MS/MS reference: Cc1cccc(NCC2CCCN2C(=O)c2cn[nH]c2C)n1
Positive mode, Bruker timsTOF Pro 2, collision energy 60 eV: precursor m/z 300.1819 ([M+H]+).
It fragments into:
major, over 30%:
109.041 [C5H5N2O+]
moderate, 5 to 30%:
82.030 [C4H4NO+]	84.082 [C5H10N+]	109.077 [C6H9N2+]
minor, up to 5%:
92.050 [C6H6N+]	192.114 [C10H14N3O+]
Ion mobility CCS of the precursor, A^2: 170.8
